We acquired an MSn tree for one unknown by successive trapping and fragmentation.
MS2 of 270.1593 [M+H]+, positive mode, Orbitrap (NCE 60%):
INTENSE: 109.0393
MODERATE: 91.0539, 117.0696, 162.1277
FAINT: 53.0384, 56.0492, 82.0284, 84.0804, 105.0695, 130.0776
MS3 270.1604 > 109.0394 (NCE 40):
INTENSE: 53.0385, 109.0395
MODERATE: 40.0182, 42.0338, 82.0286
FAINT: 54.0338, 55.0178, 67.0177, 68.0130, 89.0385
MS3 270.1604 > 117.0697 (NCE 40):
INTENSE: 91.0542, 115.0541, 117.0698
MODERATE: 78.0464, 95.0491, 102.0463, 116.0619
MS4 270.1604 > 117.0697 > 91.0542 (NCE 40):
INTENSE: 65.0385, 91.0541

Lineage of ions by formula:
C16H20N3O+ -(C11H15N)-> C5H5N2O+
C16H20N3O+ -(C7H11N3O)-> C9H9+ -(C2H2)-> C7H7+
1. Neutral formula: C16H19N3O
2. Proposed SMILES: O=C(c1cn[nH]c1C)N1CCC(c2ccccc2)CC1
